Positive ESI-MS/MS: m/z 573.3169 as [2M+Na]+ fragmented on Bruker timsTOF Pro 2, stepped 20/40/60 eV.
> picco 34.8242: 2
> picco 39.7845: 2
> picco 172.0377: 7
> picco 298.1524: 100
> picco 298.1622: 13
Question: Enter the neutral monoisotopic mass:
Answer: 275.1634
Question: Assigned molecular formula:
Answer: C15H21N3O2
Question: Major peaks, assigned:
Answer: 298.1524 C15H21N3NaO2+; 172.0377 C8H7NNaO2+
Question: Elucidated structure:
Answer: Cc1cccn(CC(=O)N2CC3CN(C)CC3C2)c1=O
